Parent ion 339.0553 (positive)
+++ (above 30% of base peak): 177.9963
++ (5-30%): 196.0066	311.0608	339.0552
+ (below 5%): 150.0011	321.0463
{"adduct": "[M+H]+", "formula": "C16H10N4O3S", "fragments": "311.0608 C15H11N4O2S+; 177.9963 C8H4NO2S+", "neutral_losses": "CO (carbon monoxide) to 311.0608", "groups": "amide; benzene ring; furan; thiazole", "smiles": "O=C(Nc1cccc(-c2nnco2)c1)c1csc(-c2ccoc2)n1", "instrument": "Bruker timsTOF Pro 2", "collision_energy": "20 eV", "ccs": "183.3"}
